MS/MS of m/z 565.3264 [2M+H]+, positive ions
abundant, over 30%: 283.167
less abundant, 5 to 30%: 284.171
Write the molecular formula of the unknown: C15H18N6. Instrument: Bruker timsTOF Pro 2. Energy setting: 20 eV. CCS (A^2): 225.4.
